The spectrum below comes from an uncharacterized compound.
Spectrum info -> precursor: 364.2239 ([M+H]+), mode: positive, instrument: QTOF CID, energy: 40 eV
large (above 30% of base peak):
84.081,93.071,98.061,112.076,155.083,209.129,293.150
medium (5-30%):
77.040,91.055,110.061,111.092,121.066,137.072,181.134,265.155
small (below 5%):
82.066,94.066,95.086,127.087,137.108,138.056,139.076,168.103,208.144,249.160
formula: C19H29N3O4
smiles: O=C(O)C1CC2CC(NC(=O)C3CCCN(C(=O)N4CCCC4)C3)C2C1
